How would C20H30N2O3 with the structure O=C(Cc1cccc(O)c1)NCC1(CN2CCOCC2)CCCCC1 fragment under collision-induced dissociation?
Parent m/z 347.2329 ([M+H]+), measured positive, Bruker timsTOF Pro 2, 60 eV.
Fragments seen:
67.055 <136> "C5H7+"
70.066 <22> "C4H8N+"
77.039 <130> "C6H5+"
79.055 <69> "C6H7+"
81.070 <69> "C6H9+"
88.076 <54> "C4H10NO+"
100.076 <153> "C5H10NO+"
107.050 <1000> "C7H7O+"
109.102 <128> "C8H13+"
126.128 <63> "C8H16N+"
135.045 <24> "C8H7O2+"
196.170 <37> "C12H22NO+"
CCS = 181.7
